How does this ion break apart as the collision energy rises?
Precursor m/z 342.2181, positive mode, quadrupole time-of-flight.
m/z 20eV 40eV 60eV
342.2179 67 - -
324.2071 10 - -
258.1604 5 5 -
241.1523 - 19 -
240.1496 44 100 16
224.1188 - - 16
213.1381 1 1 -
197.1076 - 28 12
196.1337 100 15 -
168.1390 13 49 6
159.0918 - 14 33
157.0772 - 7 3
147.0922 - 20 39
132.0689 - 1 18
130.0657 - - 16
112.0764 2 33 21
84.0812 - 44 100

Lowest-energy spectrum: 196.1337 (C11H18NO2+) on top. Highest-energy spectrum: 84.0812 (C5H10N+) on top.
Q: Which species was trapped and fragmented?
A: [M+H]+
Q: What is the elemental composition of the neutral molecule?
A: C20H27N3O2
Q: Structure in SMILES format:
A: Cn1ccc2ccc(NC(=O)C3CCCN(C(=O)C(C)(C)C)C3)cc21
